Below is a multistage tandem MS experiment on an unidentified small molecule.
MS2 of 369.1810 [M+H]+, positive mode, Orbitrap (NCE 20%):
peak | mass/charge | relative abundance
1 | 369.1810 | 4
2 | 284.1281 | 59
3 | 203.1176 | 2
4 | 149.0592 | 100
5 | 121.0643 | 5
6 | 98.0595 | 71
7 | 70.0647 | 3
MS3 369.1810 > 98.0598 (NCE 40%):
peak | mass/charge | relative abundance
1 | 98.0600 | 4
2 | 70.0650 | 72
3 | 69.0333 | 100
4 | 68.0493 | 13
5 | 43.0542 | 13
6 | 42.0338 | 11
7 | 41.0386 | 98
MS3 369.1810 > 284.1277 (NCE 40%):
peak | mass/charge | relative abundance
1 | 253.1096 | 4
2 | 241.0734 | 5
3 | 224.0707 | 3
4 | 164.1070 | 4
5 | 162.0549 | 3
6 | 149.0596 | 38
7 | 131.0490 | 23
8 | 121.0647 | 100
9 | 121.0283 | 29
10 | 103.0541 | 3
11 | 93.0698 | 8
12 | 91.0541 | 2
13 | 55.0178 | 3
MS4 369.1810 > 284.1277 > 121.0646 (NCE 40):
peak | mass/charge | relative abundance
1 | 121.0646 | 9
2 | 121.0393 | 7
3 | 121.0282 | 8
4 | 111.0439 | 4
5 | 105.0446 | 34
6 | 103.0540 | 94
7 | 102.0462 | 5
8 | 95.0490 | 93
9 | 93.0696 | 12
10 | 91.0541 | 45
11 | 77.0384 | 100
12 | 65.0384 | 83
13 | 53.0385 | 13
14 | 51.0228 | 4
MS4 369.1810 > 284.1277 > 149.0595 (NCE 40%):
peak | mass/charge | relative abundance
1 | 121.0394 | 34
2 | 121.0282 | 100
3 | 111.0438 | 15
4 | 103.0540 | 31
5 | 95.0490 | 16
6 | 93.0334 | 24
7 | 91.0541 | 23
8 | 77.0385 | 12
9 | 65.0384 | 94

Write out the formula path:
C21H25N2O4+ -(C16H17NO3)-> C5H8NO+
C21H25N2O4+ -(C4H7NO)-> C17H18NO3+ -(C9H9NO2)-> C8H9O+
C21H25N2O4+ -(C4H7NO)-> C17H18NO3+ -(C8H9NO)-> C9H9O2+
Best-fit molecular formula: C21H24N2O4
Elucidated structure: c1(C(=O)N(CN2CCCC2=O)c2ccccc2OC)ccccc1OCC
